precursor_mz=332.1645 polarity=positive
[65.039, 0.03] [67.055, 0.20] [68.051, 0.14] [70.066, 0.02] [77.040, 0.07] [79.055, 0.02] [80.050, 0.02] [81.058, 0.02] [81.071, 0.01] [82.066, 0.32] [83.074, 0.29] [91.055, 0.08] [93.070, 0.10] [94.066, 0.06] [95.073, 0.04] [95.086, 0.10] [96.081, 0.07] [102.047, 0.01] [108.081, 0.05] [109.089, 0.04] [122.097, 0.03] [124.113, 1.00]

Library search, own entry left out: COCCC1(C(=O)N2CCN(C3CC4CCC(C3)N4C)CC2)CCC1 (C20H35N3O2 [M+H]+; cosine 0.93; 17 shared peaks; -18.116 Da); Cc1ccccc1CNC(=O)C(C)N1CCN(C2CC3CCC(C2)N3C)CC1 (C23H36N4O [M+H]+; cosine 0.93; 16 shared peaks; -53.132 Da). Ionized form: [M+H]+. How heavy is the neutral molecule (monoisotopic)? 331.1564. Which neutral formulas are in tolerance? C11H26FN3O5S (-1.5 ppm), C17H22ClN5 (+2.6 ppm), C10H25N3O9 (-5.6 ppm); 43 CHNOPSFCl formulas within 10 ppm. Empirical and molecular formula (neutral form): C17H22ClN5. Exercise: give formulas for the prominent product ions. 124.113 C8H14N+; 83.074 C5H9N+; 82.066 C5H8N+; 68.051 C4H6N+; 67.055 C5H7+. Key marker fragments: 77.040 = phenyl. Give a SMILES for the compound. CN1C2CCC1CC(NCc1cnn(-c3ccc(Cl)cc3)n1)C2. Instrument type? Bruker timsTOF Pro 2. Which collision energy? 60 eV. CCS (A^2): 178.1.
